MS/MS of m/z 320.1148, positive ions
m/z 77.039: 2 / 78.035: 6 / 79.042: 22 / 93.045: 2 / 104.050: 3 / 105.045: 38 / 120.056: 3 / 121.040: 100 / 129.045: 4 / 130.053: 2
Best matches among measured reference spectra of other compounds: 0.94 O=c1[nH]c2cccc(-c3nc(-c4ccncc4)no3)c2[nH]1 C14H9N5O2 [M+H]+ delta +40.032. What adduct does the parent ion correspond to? [M+H]+. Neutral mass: 319.1069. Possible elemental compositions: C17H13N5O2 (+1.9 ppm), C16H18ClN3O2 (-3.9 ppm), C16H17NO6 (+6.1 ppm), C9H20ClF2N5OS (+9.4 ppm); 52 CHNOPSFCl formulas within 10 ppm. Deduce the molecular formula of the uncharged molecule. C17H13N5O2. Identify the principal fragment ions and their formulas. 129.045 C8H5N2+; 120.056 C6H6N3+; 105.045 C6H5N2+; 79.042 C5H5N+; 78.035 C5H4N+. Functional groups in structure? pyridine. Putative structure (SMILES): c1cc(-c2noc(-c3cc(C4CC4)nc4onc(C)c34)n2)ccn1. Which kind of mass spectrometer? Bruker timsTOF Pro 2. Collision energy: 60 eV. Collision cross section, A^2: 186.2.
